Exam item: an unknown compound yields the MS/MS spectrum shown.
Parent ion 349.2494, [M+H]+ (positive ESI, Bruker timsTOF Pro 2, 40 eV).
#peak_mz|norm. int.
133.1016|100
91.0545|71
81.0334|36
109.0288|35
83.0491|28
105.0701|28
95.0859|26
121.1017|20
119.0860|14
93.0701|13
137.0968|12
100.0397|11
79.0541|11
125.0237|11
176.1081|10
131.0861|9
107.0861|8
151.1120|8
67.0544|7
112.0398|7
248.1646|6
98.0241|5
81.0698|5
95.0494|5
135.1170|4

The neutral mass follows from [M+H]+ as 349.2494 - 1.0073 = 348.2421 Da.
Exam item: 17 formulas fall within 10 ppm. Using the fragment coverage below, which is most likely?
C20H32N2O3 +2.4 ppm, 100%
C18H29FN6 -4.7 ppm, 65%
C14H33N6O2P +5.3 ppm, 43%
C13H29FN8O2 +6.8 ppm, 43%
C25H32O -9.2 ppm, 83%
For C20H32N2O3, m/z 109.0288 corresponds to C6H5O2+; C25H32O offers no such fragment.
The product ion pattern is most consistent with C20H32N2O3 (mass error +2.4 ppm, RDBE 6).
Key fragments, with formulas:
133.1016 C10H13+, loss of C10H20N2O3
109.0288 C6H5O2+, loss of C14H28N2O
91.0545 C7H7+, loss of C13H26N2O3
83.0491 C5H7O+, loss of C15H26N2O2
81.0334 C5H5O+, loss of C15H28N2O2
Substructure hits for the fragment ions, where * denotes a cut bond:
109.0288 *Cc1ccc(C(*)=O)o1
81.0334 *Cc1ccc(*)o1
Note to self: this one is CCN(CC)Cc1ccc(C(=O)NCC2CCC3(CCCCC3)O2)o1, C20H32N2O3.
